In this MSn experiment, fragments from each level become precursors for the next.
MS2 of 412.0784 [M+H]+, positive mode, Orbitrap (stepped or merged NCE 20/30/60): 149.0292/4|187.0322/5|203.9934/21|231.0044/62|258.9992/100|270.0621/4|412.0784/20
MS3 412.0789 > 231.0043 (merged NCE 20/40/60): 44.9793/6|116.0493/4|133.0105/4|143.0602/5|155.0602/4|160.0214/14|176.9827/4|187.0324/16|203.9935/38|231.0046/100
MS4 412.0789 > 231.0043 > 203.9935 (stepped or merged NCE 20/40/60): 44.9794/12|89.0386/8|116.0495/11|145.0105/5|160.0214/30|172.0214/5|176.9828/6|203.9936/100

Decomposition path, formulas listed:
C20H18N3O3S2+ -(C9H11NO3)-> C11H7N2S2+ -(CHN)-> C10H6NS2+
Formula: C20H17N3O3S2
Smiles: COc1ccc(OC)c(NC(=O)c2sc3nc(-c4cccs4)ccc3c2N)c1
